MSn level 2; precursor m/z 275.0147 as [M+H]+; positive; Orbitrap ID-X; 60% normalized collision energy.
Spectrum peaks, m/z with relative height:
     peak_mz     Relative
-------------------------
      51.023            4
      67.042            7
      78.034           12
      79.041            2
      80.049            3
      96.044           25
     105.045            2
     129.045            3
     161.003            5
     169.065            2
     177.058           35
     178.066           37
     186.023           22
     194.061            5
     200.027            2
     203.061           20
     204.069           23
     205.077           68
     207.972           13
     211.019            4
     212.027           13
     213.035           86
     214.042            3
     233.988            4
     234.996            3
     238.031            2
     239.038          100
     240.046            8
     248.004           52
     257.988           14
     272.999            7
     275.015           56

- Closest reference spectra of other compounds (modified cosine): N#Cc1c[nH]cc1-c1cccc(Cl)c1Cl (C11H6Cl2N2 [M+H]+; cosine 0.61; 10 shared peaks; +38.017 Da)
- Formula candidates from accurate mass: C10H11O5PS (+3.4 ppm), C14H8Cl2N2 (+3.5 ppm), C9H13ClF2OS2 (+3.6 ppm); 26 CHNOPSFCl formulas within 5 ppm
- Formula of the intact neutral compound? C14H8Cl2N2
- Which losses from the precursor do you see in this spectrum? CHN (hydrogen cyanide) to 248.004, ClH (hydrogen chloride) to 239.038
- To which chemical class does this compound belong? Halobenzenes
- Identify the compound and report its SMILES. N#CC(=Cc1cc(Cl)cc(Cl)c1)c1cccnc1
